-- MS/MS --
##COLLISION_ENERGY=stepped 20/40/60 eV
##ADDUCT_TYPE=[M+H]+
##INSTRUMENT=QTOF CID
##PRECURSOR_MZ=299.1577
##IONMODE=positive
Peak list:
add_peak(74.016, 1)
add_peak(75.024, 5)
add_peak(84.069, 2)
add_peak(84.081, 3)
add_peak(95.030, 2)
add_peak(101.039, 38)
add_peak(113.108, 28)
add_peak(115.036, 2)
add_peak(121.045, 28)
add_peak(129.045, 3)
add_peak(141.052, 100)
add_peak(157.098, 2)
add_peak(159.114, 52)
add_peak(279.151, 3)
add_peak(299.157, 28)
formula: C15H20F2N2O2
smiles: CC(C(=O)O)N1CCN(C(C)c2ccc(F)cc2F)CC1
